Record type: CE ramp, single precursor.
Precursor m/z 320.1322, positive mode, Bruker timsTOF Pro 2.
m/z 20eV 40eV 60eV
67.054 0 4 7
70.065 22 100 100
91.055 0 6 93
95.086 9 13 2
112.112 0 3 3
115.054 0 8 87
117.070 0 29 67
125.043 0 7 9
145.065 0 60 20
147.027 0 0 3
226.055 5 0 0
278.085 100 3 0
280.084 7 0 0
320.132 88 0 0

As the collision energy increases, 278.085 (C14H16NO3S+) gives way to 70.065 (C4H8N+) as the dominant ion.
Fragmented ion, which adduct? [M+H-H2O]+
Label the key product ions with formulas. 278.085 C14H16NO3S+, 145.065 C10H9O+, 117.070 C9H9+, 115.054 C9H7+, 95.086 C7H11+, 91.055 C7H7+, 70.065 C4H8N+
What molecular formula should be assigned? C17H23NO4S
Write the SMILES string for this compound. c12ccc(C)cc1CC(C(=O)N1CCCC1CC(C)O)S2(=O)=O
